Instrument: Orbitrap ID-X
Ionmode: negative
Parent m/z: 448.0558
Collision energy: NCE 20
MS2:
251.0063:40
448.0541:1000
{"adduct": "[M-H]-", "formula": "C18H13F6N3O2S", "name": "Pyr10", "smiles": "Cc1ccc(S(=O)(=O)Nc2ccc(-n3nc(C(F)(F)F)cc3C(F)(F)F)cc2)cc1"}
